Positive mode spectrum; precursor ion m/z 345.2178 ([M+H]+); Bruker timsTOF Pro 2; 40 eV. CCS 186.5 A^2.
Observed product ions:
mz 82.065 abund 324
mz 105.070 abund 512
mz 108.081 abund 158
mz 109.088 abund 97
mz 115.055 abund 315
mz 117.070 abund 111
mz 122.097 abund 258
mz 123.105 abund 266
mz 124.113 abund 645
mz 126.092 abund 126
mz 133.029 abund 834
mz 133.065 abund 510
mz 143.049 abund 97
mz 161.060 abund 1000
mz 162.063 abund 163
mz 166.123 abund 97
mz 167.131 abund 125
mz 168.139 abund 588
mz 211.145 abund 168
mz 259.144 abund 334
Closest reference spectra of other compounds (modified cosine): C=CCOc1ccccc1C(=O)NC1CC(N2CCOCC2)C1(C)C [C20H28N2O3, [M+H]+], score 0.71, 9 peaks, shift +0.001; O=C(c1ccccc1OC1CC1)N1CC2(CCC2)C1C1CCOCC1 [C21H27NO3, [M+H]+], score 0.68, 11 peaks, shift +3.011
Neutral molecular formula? C20H28N2O3
Putative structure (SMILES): C=CCOc1ccccc1C(=O)NC1CCN(C2CCOCC2)CC1
